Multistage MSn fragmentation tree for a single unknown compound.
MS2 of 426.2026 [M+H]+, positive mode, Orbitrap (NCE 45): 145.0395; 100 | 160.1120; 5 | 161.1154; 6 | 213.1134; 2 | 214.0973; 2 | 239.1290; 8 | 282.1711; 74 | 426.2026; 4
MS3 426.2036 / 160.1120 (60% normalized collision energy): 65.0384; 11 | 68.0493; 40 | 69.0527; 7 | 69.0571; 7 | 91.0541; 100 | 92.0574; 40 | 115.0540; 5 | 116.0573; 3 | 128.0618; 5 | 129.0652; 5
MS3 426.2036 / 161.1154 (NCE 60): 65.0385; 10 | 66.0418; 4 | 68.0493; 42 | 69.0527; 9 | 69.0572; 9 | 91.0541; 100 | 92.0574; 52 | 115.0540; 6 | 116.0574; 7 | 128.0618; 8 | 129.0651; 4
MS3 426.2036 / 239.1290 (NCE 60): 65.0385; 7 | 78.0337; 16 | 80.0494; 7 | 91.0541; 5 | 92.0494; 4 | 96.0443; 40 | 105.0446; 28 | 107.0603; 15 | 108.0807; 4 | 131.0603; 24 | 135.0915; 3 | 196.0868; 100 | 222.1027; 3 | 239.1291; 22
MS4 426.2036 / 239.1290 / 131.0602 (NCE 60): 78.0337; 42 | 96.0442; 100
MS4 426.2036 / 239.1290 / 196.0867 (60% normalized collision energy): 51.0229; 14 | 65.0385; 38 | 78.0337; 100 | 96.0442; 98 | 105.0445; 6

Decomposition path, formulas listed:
C24H24N7O+, minus C10H9N3O gives C14H15N4+, minus C6H8N2 gives C8H7N2+
C24H24N7O+, minus C10H9N3O gives C14H15N4+, minus C2H5N gives C12H10N3+
{"formula": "C24H23N7O", "smiles": "O=C(c1ccc2nc[nH]c2c1)N1CCN(c2nc(-c3ccccn3)nc3c2CCC3)CC1"}
